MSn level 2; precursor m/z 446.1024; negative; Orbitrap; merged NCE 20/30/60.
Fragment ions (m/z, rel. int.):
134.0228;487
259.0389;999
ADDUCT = [M-H]-
FORMULA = C23H18ClN5O3
FRAGMENTS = 259.0389 C12H8ClN4O-
SMILES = O=C(NCCn1ncc2c(=O)n(Cc3cccc(Cl)c3)cnc21)c1cc2ccccc2o1
